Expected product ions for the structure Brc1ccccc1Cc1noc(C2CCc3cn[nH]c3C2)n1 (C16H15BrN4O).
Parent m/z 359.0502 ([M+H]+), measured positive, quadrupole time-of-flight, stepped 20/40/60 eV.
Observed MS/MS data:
dominant (30-100%): 359.051	168.965	121.076. intermediate (5-30%): 132.068	104.050	94.065	90.047	89.039	77.039. minor (0-5%): 149.072	131.061	119.061	106.053	81.045	80.050.
Ion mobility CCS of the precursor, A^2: 166.8
